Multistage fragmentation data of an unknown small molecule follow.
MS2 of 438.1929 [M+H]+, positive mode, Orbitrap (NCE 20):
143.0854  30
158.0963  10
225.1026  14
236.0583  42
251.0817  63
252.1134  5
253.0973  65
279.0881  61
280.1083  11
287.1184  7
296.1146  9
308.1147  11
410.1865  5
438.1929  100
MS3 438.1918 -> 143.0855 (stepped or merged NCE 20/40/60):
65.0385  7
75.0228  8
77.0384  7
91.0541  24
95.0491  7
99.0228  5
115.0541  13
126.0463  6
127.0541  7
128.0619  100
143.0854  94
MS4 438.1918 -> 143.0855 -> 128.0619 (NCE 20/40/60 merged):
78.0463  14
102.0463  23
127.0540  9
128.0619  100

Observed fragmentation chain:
C26H24N5O2+ -(C15H13N5O2)-> C11H11+ -(CH3)-> C10H8+
FORMULA	C26H23N5O2
SMILES	COc1ccccc1-n1nnc(C(=O)N2CC=C(c3ccccc3)CC2)c1-c1ccccn1
